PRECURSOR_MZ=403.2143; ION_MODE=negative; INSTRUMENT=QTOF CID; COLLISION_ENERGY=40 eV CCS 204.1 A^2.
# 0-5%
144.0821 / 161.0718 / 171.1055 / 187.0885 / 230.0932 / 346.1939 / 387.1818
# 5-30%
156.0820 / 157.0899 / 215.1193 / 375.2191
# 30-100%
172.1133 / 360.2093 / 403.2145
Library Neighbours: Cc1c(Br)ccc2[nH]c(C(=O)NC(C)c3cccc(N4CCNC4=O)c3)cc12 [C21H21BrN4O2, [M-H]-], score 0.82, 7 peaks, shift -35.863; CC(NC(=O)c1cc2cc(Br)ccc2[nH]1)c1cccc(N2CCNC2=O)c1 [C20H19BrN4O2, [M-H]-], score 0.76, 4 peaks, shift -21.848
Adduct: [M-H]-
Formula: C24H28N4O2
Precursor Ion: C24H27N4O2-
Smiles: CC(NC(=O)c1cc2cc(C(C)(C)C)ccc2[nH]1)c1cccc(N2CCNC2=O)c1
